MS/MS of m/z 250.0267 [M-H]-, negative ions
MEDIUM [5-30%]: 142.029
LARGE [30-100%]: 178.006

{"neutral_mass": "251.0349", "formula": "C12H10ClNO3", "precursor_ion": "C12H9ClNO3-", "smiles": "CCOC(=O)c1[nH]c2ccc(Cl)cc2c1C=O", "instrument": "Orbitrap ID-X", "collision_energy": "NCE 45%"}
